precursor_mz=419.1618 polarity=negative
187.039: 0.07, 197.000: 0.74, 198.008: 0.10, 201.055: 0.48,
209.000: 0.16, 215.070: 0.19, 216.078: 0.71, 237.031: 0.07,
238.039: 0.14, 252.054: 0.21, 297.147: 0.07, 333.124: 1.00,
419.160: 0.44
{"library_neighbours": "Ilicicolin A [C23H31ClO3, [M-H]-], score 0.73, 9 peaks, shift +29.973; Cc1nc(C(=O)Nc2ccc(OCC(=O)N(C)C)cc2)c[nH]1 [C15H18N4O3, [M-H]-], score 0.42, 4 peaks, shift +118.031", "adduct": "[M-H]-", "formula": "C23H29ClO5", "fragments": "333.124 C19H22ClO3-; 216.078 C13H12O3-; 197.000 C9H6ClO3-", "class": "Lipids and lipid-like molecules > Prenol lipids > Terpene glycosides", "smiles": "c1(CC=C(C)CCC=C(C)C2CC(=O)C(C)(C)O2)c(O)c(Cl)c(C)c(C=O)c1O", "name": "Ascofuranone", "reported_from": "Septoria viciae, Ascochyta viciae, Acremonium egyptiacum", "instrument": "Orbitrap ID-X", "collision_energy": "NCE 45%"}
